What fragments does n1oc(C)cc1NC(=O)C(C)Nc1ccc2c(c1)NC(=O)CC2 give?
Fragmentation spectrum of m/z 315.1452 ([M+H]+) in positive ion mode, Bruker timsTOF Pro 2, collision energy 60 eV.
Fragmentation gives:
91.055 26
104.050 15
106.066 26
117.058 24
118.066 76
119.073 73
130.066 23
132.069 33
133.077 59
134.084 38
135.092 38
147.067 25
147.092 36
161.071 32
189.103 100
Ion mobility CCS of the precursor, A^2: 181.2
